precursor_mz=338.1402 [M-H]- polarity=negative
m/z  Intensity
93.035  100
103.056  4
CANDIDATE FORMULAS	C20H21NO4 (+1.2 ppm), C15H22ClN5O2 (+3.8 ppm), C10H22ClF4N5O (+7.6 ppm); 47 CHNOPSFCl formulas within 10 ppm
FORMULA	C20H21NO4
FRAGMENTS	103.056 C8H7-, 93.035 C6H5O-
GROUPS	carboxylic acid; amide; benzene ring; pyrrolidine
NAME	2-{3-oxo-3-[(3R)-3-phenoxypyrrolidin-1-yl]propyl}benzoic acid
SMILES	c1ccc(OC2CCN(C(=O)CCc3ccccc3C(=O)O)C2)cc1
INSTRUMENT	Bruker timsTOF Pro 2
COLLISION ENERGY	60 eV
CCS	181.1
